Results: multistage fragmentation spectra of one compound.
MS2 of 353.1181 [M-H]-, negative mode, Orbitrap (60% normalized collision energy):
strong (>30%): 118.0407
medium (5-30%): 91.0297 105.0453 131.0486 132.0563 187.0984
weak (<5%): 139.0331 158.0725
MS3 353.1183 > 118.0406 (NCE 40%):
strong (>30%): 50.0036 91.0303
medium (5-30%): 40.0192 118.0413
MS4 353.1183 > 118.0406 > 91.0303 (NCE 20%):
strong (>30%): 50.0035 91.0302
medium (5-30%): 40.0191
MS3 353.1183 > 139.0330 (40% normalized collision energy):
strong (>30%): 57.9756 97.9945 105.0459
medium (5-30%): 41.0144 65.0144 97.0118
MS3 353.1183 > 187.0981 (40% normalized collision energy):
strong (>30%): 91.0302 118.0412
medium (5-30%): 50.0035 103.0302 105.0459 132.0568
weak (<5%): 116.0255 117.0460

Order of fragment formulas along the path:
C17H17N6OS- -(C11H13N3OS)-> C6H4N3- -(CHN)-> C5H3N2-
C17H17N6OS- -(C11H10N4O)-> C6H7N2S-
C17H17N6OS- -(C7H6N2OS)-> C10H11N4-
1. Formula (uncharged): C17H18N6OS
2. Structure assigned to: 4-(5-cyanopyridin-2-yl)-N-(4-cyclopropyl-1,3-thiazol-2-yl)piperazine-1-carboxamide
3. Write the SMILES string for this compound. C1CC1c1csc(NC(=O)N2CCN(c3ccc(C#N)cn3)CC2)n1
